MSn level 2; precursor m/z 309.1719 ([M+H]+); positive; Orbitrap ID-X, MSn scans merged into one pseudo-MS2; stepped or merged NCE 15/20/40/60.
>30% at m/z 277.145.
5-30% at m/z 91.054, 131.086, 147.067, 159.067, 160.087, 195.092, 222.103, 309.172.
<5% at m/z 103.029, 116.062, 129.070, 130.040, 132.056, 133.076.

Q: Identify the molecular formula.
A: C18H20N4O
Q: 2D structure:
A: CCC(CNc1ncnc2cnccc12)(OC)c1ccccc1
